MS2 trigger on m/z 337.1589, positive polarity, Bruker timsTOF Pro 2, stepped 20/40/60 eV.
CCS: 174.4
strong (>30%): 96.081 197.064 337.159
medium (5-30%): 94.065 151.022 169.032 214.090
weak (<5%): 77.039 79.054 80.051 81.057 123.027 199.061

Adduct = [M+H]+
Neutral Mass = 336.1508
Formula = C17H24N2O3S
Smiles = C1NCC2(C(=O)NCCc3ccccc3S(=O)(=O)CC)CCC12
